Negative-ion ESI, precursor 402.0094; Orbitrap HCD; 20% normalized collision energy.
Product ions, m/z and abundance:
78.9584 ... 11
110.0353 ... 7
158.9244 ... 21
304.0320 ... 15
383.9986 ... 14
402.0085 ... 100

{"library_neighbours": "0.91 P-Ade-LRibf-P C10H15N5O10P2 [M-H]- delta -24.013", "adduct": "[M-H]-", "neutral_mass": "403.0182", "formula": "C9H15N3O11P2", "fragments": "383.9986 C9H12N3O10P2-, 304.0320 C9H11N3O7P-, 158.9244 HO6P2-", "diagnostic_ions": "78.9584 = metaphosphate", "rdbe": "5", "class": "Pyrimidine nucleotides / Pyrimidine ribonucleotides", "np_class": "Carbohydrates; Nucleosides", "smiles": "Nc1ccn(C2OC(COP(=O)(O)OP(=O)(O)O)C(O)C2O)c(=O)n1", "name": "Cytidine 5'-diphosphate"}
